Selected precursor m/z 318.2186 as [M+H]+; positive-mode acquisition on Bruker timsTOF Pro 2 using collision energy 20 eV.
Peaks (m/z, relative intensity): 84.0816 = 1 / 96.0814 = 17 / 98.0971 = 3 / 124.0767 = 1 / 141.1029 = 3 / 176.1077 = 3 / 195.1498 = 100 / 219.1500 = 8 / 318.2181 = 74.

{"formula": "C18H27N3O2", "rdbe": "7", "smiles": "COc1ccccc1NC1CCN(CC(=O)N2CCCC2)CC1"}
